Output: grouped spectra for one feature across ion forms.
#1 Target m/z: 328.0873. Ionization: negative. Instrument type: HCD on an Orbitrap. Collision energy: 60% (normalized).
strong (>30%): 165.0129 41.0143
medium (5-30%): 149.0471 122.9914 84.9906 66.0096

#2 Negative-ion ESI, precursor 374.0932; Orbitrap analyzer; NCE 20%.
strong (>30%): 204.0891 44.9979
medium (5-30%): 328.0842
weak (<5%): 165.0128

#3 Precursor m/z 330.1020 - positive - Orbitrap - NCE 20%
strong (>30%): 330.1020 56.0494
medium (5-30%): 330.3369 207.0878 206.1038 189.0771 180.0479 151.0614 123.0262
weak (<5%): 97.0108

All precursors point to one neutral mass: 329.0946 from 328.0873 as [M-H]-, 329.0950 from 374.0932 as [M+HCOO]-, 329.0947 from 330.1020 as [M+H]+.
1. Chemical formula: C15H15N5O2S
2. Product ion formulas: from the [M+H]+ precursor, 206.1038 C9H12N5O+, 189.0771 C9H9N4O+, 180.0479 C9H10NOS+, 151.0614 C6H7N4O+, 56.0494 C3H6N+
3. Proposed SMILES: Cc1cc(OC2CN(C(=O)Cc3ccsc3)C2)n2ncnc2n1
